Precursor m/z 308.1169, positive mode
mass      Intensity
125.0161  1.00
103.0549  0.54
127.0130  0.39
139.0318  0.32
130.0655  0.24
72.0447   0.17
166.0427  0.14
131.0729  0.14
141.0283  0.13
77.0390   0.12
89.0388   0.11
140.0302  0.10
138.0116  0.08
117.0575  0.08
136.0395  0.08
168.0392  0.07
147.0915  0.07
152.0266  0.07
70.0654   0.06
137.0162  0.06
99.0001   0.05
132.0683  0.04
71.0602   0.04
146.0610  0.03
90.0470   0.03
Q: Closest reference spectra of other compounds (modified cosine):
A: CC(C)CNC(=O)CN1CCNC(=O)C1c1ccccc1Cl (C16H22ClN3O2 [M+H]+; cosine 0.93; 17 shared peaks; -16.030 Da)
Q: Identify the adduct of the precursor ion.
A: [M+H]+
Q: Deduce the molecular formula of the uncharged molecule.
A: C15H18ClN3O2
Q: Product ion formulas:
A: 130.0655 C9H8N+, 125.0161 C7H6Cl+, 72.0447 C3H6NO+
Q: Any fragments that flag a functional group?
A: 125.0161 = chlorobenzyl, 77.0390 = phenyl
Q: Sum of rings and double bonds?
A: 8
Q: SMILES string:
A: C=CCNC(=O)CN1CCNC(=O)C1c1ccccc1Cl
Q: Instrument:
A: Bruker timsTOF Pro 2
Q: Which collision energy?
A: 60 eV
Q: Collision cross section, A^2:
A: 168.8
